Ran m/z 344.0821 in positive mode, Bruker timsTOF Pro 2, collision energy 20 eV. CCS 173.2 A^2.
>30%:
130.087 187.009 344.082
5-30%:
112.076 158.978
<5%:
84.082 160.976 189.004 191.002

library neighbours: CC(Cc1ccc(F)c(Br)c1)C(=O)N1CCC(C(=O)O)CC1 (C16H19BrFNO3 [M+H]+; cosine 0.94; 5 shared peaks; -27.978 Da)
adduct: [M+H]+
neutral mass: 343.0742
formula: C16H19Cl2NO3
fragments: 187.009 C9H9Cl2+, 158.978 C7H5Cl2+, 130.087 C6H12NO2+, 112.076 C6H10NO+
smiles: CC(Cc1ccc(Cl)cc1Cl)C(=O)N1CCC(C(=O)O)CC1
